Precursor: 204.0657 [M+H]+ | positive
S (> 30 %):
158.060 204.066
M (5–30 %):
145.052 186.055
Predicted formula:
C11H9NO3
Which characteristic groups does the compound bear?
carboxylic acid, benzene ring, pyridine
Report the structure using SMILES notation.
O=C(O)COc1cccc2cccnc12
MS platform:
Orbitrap ID-X
Energy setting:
NCE 20%
